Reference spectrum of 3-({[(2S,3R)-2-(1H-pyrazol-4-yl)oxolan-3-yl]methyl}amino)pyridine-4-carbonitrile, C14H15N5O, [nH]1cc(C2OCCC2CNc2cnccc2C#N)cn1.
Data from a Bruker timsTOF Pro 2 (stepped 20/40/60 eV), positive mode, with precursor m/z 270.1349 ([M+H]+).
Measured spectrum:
78.034 72 C5H4N+
81.045 37 C4H5N2+
92.037 25 C5H4N2+
94.066 41
104.037 39 C6H4N2+
105.045 159 C6H5N2+
107.061 35 C6H7N2+
121.077 87 C7H9N2+
132.056 999 C7H6N3+
134.072 73 C7H8N3+
137.072 83 C7H9N2O+
139.087 541 C7H11N2O+
270.136 152 C14H16N5O+
